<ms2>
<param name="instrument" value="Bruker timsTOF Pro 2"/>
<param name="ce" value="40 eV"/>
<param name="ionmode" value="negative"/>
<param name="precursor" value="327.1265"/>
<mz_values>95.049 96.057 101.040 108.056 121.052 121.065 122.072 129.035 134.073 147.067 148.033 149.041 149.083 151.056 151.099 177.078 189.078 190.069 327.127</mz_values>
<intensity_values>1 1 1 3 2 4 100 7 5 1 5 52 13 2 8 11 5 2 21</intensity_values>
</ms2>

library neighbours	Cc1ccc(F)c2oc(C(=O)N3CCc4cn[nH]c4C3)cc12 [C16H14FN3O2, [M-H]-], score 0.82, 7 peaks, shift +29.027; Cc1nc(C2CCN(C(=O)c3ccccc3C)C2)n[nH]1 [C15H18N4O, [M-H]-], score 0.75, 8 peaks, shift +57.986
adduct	[M-H]-
neutral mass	328.1336
candidate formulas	C11H25ClN4O3S (+0.6 ppm), C17H17FN4O2 (+0.7 ppm), C13H25FO6S (-5.5 ppm), C13H23ClF2N2O3 (-8.4 ppm); 50 CHNOPSFCl formulas within 10 ppm
formula	C17H17FN4O2
smiles	c1(C)nc(C2CCN(C(=O)c3cc4c(C)ccc(F)c4o3)C2)n[nH]1
